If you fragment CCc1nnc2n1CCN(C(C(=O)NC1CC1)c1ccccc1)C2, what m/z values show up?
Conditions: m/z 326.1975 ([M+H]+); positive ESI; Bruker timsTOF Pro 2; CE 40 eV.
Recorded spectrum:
MZ, I(rel), assignment
91.0548, 213, C7H7+
103.0549, 177, C8H7+
104.0622, 102, C8H8+
110.0720, 127, C5H8N3+
124.0878, 145, C6H10N3+
125.0954, 140, 
129.0707, 291, C10H9+
137.0830, 253, C6H9N4+
146.0972, 433, C10H12N+
151.0987, 430, C7H11N4+
152.1064, 999, 
241.1460, 118, C14H17N4+
